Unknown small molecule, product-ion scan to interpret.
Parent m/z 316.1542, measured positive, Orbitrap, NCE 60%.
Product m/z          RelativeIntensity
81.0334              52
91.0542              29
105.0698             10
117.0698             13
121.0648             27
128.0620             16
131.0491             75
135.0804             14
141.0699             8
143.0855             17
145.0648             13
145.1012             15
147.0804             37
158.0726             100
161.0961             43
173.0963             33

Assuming [M+H]+, what neutral mass results? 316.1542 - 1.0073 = 315.1469 Da.
18 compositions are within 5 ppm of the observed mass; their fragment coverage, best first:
C18H21NO4 -0.4 ppm, 100%
C16H23F2NOS +0.3 ppm, 98%
C12H22N5O3P +2.8 ppm, 98%
C11H18FN7O3 +4.5 ppm, 98%
C11H21N7O2S -2.6 ppm, 92%
Coverage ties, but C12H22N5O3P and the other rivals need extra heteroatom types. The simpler C18H21NO4 is right (-0.4 ppm; RDBE 9).
Which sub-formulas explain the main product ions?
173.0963 C12H13O+, loss of C6H9NO3
161.0961 C11H13O+, loss of C7H9NO3
158.0726 C11H10O+, loss of C7H12NO3
147.0804 C10H11O+, loss of C8H11NO3
143.0855 C11H11+, loss of C7H11NO4
131.0491 C9H7O+, loss of C9H15NO3
121.0648 C8H9O+, loss of C10H13NO3
91.0542 C7H7+, loss of C11H15NO4
81.0334 C5H5O+, loss of C13H17NO3
Bond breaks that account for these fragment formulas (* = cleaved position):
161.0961 *c1ccccc1C1(*)CCOCC1
158.0726 *c1ccccc1C1(*)CCOCC1
81.0334 *Cc1ccco1
The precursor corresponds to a C18H21NO4 species with structure O(C)c1ccccc1C1(C(=O)NCc2ccco2)CCOCC1.
